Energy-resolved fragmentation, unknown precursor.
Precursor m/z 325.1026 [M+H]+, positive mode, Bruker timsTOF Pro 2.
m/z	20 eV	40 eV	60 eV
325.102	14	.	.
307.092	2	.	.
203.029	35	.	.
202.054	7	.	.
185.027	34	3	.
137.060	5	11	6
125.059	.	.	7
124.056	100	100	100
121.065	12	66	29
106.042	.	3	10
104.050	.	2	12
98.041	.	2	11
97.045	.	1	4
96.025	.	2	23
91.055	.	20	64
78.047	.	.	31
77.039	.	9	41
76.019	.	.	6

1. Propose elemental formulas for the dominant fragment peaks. 185.027 C8H9O3S+, 124.056 C7H7FN+, 106.042 C7H6O+, 98.041 C5H5FN+, 96.025 C5H3FN+, 78.047 C6H6+
2. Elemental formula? C15H17FN2O3S
3. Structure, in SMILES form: COc1ccc(S(=O)(=O)NC(C)c2ncccc2F)c(C)c1
